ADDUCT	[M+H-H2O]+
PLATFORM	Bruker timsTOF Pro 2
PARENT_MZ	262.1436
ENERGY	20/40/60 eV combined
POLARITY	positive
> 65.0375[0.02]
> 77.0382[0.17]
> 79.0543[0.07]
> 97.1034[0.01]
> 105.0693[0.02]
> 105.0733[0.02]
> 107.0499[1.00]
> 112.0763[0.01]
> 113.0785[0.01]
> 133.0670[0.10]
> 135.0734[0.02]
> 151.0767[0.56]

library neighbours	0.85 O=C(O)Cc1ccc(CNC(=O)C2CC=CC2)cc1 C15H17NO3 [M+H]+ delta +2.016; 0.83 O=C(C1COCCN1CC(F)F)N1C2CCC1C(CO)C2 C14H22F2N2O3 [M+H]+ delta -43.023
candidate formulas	C15H21NO4 (-0.6 ppm), C12H22FNO5 (-4.7 ppm), C8H18F5N5 (-4.8 ppm), C13H20F3NO2 (+8.1 ppm), C11H17N7O2 (+9.0 ppm); 14 CHNOPSFCl formulas within 10 ppm
formula	C15H21NO4
groups	amide, alcohol, benzene ring
name	2-cyclopropyl-2-hydroxy-N-{[4-(2-hydroxyethoxy)phenyl]methyl}propanamide
smiles	CC(O)(C(=O)NCc1ccc(OCCO)cc1)C1CC1
